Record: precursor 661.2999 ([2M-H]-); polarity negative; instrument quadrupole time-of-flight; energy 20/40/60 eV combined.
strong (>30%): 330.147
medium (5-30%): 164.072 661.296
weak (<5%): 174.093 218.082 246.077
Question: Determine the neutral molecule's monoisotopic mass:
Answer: 331.1532
Question: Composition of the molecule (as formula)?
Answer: C17H21N3O4
Question: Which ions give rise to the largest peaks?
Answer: 330.147 C17H20N3O4-; 218.082 C12H12NO3-; 164.072 C9H10NO2-
Question: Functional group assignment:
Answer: carboxylic acid, amide, benzene ring
Question: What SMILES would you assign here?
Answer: CC(C)c1noc(CCC(=O)Nc2cccc(CCC(=O)O)c2)n1
